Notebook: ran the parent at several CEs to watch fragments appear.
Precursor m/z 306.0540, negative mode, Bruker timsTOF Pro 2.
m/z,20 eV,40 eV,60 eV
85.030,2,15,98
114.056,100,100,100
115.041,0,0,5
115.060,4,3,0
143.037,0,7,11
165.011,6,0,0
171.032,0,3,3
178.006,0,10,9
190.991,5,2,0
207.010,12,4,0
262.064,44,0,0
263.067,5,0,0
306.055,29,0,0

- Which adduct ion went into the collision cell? [M-H]-
- What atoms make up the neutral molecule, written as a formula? C15H14ClNO4
- Proposed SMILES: CC1(C(=O)O)CN(C(=O)Cc2coc3cc(Cl)ccc23)C1
- Identity: 1-[2-(6-chloro-1-benzofuran-3-yl)acetyl]-3-methylazetidine-3-carboxylic acid
